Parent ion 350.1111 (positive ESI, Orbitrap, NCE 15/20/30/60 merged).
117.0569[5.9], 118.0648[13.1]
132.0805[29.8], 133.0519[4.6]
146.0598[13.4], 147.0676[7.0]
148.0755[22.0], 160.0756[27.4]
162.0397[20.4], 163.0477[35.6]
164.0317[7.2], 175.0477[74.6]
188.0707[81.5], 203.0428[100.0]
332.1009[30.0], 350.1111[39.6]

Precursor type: [M+H]+. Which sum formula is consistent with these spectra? C17H14F3N3O2. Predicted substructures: amide; benzene ring; pyridine; indole; trifluoromethyl. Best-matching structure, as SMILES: Cn1ccc2c(OCC(=O)Nc3ccc(C(F)(F)F)cn3)cccc21. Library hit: EiM08-38356.
